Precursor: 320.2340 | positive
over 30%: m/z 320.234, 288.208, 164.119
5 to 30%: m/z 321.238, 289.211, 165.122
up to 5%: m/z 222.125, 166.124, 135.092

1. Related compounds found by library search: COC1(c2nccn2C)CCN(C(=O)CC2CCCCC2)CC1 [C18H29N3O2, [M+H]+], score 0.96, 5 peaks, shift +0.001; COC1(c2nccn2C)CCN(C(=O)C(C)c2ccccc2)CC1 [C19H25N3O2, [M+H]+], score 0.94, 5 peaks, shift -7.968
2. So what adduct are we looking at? [M+H]+
3. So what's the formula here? C18H29N3O2
4. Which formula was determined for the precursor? C18H30N3O2+
5. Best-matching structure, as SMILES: COC1(c2nccn2C)CCN(C(=O)CC(C)(C)C2CC2)CC1
6. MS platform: Bruker timsTOF Pro 2
7. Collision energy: 20 eV
8. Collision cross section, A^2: 175.9
